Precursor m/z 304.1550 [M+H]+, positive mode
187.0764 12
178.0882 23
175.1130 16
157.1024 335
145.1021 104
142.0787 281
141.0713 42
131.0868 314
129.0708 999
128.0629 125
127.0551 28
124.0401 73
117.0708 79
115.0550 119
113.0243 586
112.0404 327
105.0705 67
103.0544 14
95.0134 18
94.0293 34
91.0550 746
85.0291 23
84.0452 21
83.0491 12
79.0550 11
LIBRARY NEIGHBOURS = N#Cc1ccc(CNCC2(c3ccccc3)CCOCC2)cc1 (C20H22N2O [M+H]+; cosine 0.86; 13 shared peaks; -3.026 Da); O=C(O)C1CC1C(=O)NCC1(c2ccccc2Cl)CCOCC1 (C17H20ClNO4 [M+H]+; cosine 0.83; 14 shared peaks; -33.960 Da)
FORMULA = C17H21NO4
FRAGMENTS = 157.1024 C12H13+; 142.0787 C11H10+; 131.0868 C10H11+; 129.0708 C10H9+; 128.0629 C10H8+; 113.0243 C5H5O3+; 112.0404 C5H6NO2+; 91.0550 C7H7+
SMILES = O=C(O)C1CC1C(=O)NCC1(c2ccccc2)CCOCC1
INSTRUMENT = Bruker timsTOF Pro 2
COLLISION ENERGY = 40 eV
CCS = 174.1
